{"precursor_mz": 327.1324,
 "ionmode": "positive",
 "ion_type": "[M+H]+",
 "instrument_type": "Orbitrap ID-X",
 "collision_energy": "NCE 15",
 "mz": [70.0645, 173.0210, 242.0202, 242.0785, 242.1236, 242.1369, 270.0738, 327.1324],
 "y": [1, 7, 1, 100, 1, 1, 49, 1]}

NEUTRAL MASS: 326.1242
PRECURSOR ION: C16H18F3N2O2+
FRAGMENTS: 270.0738 C13H11F3NO2+; 242.0785 C12H11F3NO+; 173.0210 C8H4F3O+
FORMULA: C16H17F3N2O2
RDBE: 8
GROUPS: amide, benzene ring, pyrrolidine, trifluoromethyl
SMILES: O=C(NC1CC1)C1CCCN1C(=O)c1cccc(C(F)(F)F)c1
